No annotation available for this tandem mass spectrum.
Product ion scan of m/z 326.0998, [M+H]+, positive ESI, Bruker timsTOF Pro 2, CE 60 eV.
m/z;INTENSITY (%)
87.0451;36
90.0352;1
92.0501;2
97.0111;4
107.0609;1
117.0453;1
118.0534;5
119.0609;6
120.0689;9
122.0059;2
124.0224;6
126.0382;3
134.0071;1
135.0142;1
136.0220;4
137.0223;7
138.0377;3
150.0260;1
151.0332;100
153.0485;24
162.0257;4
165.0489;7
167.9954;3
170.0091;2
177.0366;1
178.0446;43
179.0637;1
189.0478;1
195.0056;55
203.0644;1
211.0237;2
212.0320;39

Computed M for [M+H]+: 326.0998 - 1.0073 = 325.0925
61 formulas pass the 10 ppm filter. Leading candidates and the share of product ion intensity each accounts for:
C7H16F4N5O3P -0.5 ppm, 95%
C14H19N3O2S2 +2.0 ppm, 100%
C13H21ClFNO3S +3.2 ppm, 94%
C12H21FNO4PS +3.8 ppm, 99%
Top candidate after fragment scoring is C14H19N3O2S2 at +2.0 ppm with RDBE 7.
Key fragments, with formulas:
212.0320 C8H10N3S2+, loss of C6H10O2
195.0056 C8H7N2S2+, loss of C6H13NO2
178.0446 C8H8N3S+, loss of C6H12O2S
165.0489 C8H9N2S+, loss of C6H11NO2S
162.0257 C8H6N2S+, loss of C6H14NO2S
87.0451 C4H7O2+, loss of C10H13N3S2
Candidate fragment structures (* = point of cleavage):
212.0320 *Sc1nc(N)c2c(C)c(C)sc2n1
195.0056 *Sc1nc(*)c2c(C)c(C)sc2n1
178.0446 *c1nc(N)c2c(C)c(C)sc2n1
165.0489 *c1nc(*)c2c(C)c(C)sc2n1
Spectrum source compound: CCOC(=O)CCCSc1nc(N)c2c(C)c(C)sc2n1, C14H19N3O2S2.
